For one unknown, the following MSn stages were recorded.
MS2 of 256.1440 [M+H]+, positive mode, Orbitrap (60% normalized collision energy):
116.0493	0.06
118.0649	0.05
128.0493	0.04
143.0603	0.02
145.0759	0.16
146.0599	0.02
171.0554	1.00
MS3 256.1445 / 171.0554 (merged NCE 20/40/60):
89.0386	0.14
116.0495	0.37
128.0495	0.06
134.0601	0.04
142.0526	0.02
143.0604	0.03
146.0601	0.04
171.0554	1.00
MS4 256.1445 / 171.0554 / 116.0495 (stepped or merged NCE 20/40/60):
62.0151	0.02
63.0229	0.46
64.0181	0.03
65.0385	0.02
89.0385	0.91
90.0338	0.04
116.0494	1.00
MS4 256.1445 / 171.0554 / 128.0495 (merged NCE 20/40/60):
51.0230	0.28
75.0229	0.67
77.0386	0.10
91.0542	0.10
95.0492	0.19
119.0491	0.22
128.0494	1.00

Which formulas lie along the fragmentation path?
C15H18N3O+, minus C5H11N gives C10H7N2O+, minus C2HNO gives C8H6N+
C15H18N3O+, minus C5H11N gives C10H7N2O+, minus CHNO gives C9H6N+
1. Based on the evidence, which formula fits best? C15H17N3O
2. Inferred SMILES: c1nc2ccccc2cc1NC(=O)NC1CCCC1
